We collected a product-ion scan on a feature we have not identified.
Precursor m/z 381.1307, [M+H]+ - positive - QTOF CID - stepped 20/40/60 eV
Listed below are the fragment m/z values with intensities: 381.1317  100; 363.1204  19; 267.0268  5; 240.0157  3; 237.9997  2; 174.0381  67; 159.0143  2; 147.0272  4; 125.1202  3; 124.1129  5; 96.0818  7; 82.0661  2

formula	C18H24N2O3S2
smiles	CCCC1(CO)CCN(S(=O)(=O)c2cccc(-c3nc(C)cs3)c2)C1
name	{1-[3-(4-methyl-1,3-thiazol-2-yl)benzenesulfonyl]-3-propylpyrrolidin-3-yl}methanol
